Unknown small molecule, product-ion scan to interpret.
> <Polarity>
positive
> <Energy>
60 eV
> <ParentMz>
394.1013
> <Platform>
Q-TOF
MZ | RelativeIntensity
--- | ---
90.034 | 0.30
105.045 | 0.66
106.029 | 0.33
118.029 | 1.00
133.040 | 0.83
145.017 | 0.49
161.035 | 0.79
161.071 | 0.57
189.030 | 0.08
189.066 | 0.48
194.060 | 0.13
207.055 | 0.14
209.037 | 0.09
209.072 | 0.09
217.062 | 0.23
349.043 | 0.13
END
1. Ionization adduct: [M+H]+
2. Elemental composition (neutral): C18H14F3N3O4
3. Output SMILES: CCn1c(=O)[nH]c2cc(C(=O)Nc3ccccc3OC(F)(F)F)ccc2c1=O
